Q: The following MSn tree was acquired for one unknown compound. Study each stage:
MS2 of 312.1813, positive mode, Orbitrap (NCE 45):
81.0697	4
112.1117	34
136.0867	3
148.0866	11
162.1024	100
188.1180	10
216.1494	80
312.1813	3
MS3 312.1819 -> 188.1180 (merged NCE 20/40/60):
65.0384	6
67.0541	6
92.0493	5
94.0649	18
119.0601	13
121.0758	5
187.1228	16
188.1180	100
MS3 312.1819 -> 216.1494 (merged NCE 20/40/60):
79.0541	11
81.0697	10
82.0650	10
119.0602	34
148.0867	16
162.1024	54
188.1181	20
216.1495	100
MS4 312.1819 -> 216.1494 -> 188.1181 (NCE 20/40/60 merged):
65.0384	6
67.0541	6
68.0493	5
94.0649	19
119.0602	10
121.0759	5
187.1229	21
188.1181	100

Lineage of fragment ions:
C17H22N5O+ -(C6H8N2O)-> C11H14N3+
C17H22N5O+ -(C4H4N2O)-> C13H18N3+ -(C2H4)-> C11H14N3+
Question: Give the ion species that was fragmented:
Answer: [M+H]+
Question: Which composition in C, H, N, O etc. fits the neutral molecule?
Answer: C17H21N5O
Question: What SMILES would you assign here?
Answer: c1cnc(OCC2CCCN(c3ccnc(C4CC4)n3)C2)nc1
